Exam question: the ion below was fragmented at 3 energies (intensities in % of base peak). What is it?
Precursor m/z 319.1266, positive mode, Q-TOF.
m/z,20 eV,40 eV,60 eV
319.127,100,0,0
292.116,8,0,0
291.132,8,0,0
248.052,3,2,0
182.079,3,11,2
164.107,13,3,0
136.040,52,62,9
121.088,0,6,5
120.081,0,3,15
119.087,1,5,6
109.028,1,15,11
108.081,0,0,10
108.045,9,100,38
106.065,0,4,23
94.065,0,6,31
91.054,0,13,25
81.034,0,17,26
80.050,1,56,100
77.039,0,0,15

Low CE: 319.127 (C14H18F3N2O3+) most intense. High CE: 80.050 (C5H6N+) most intense.
- By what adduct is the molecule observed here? [M+H]+
- Composition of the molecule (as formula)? C14H17F3N2O3
- Inferred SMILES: CC1(C)CN(C(=O)c2ocnc2C2CC2)CC(C(F)(F)F)O1
